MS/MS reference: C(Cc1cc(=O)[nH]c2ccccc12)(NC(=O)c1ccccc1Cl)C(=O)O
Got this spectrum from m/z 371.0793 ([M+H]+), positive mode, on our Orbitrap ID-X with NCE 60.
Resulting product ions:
115.054=3,
129.010=4,
138.994=100 C7H4ClO+,
142.065=8 C10H8N+,
154.065=10 C11H8N+,
156.021=2 C7H7ClNO+,
159.068=2,
170.060=75 C11H8NO+,
171.068=5,
172.076=10 C11H10NO+,
180.044=7 C12H6NO+,
198.055=21 C12H8NO2+,
216.065=83 C12H10NO3+
